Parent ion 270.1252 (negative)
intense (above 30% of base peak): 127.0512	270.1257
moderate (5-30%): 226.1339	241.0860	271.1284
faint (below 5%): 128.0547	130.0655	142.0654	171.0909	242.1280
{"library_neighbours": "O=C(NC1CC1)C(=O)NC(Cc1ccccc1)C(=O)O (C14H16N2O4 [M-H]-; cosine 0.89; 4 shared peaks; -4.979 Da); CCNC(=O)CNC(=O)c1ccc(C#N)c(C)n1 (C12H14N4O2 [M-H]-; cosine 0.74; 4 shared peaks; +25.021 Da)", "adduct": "[M-H]-", "formula": "C15H17N3O2", "groups": "imide, urea, benzene ring, indole", "smiles": "CCC1NC(=O)N(CCc2cc3ccccc3[nH]2)C1=O", "instrument": "Bruker timsTOF Pro 2", "collision_energy": "20 eV", "ccs": "164.8"}
